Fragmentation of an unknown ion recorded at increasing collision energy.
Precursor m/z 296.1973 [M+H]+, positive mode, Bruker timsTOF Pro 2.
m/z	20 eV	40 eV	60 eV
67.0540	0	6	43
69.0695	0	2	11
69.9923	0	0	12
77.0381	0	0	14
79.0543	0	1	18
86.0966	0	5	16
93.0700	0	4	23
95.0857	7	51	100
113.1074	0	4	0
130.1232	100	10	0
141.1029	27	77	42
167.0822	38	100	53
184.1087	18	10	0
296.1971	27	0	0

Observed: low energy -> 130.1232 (C7H16NO+) base peak; high energy -> 95.0857 (C7H11+) base peak.
1. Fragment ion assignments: 184.1087 C8H14N3O2+, 167.0822 C8H11N2O2+, 141.1029 C7H13N2O+, 130.1232 C7H16NO+, 95.0857 C7H11+, 93.0700 C7H9+, 86.0966 C5H12N+, 79.0543 C6H7+
2. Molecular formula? C15H25N3O3
3. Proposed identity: 3-(5-tert-butyl-1,2-oxazol-3-yl)-1-[2-(hydroxymethyl)cyclohexyl]urea
4. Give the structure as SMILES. CC(C)(C)c1cc(NC(=O)NC2CCCCC2CO)no1
